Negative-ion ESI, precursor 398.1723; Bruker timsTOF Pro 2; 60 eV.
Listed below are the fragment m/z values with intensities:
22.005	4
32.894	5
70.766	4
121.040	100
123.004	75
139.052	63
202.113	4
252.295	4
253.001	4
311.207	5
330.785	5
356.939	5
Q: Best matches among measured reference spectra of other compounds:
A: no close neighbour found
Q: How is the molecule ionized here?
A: [M-H]-
Q: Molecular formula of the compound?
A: C21H25N3O5
Q: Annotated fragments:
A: 139.052 C6H7N2O2-, 121.040 C6H5N2O-
Q: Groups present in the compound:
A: carboxylic acid; amide; benzene ring
Q: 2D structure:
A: O=C(O)c1cccc(C(=O)NC2(c3noc(C4CCCO4)n3)CCCCCC2)c1
